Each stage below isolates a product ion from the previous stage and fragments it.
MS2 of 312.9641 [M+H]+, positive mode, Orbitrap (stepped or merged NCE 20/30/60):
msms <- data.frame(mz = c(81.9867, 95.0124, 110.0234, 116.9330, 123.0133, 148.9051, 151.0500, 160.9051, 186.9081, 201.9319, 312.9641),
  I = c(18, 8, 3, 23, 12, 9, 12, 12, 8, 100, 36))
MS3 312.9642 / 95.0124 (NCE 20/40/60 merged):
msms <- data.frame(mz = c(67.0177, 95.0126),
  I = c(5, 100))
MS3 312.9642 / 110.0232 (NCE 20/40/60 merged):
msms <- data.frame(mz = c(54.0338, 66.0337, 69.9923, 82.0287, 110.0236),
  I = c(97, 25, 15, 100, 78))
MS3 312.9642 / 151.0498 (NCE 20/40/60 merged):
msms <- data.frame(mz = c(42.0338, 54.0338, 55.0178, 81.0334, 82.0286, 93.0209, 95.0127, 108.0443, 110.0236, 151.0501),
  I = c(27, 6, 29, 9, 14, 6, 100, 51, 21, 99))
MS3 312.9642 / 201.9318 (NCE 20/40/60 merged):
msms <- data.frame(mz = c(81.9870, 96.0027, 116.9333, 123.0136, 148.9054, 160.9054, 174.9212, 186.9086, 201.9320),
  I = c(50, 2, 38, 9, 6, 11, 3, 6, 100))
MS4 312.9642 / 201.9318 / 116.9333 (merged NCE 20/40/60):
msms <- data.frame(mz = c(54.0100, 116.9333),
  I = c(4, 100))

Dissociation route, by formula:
C11H10BrN2O2S+, minus C6H7BrN2S gives C5H3O2+
C11H10BrN2O2S+, minus C6H6BrNS gives C5H4NO2+
C11H10BrN2O2S+, minus C4H3BrS gives C7H7N2O2+
C11H10BrN2O2S+, minus C5H5NO2 gives C6H5BrNS+
Formula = C11H9BrN2O2S
Smiles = CC(=NNC(=O)c1ccco1)c1ccc(Br)s1
